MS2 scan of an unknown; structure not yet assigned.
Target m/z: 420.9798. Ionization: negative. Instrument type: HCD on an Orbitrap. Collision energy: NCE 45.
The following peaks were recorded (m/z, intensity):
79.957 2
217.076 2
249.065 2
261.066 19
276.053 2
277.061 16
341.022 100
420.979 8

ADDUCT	[M-H]-
NEUTRAL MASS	421.9879
PRECURSOR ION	C16H9N2O8S2-
FRAGMENTS	341.022 C16H9N2O5S-; 261.066 C16H9N2O2-
NEUTRAL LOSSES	O3S (sulfur trioxide) to 341.022
DIAGNOSTIC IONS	79.957 = SO3 radical anion
FORMULA	C16H10N2O8S2
RDBE	13
GROUPS	ketone; sulfonic acid; benzene ring; indole
SMILES	O=C1C(c2[nH]c3ccc(S(=O)(=O)O)cc3c2O)=Nc2ccc(S(=O)(=O)O)cc21
NAME	Indigotindisulfonic acid
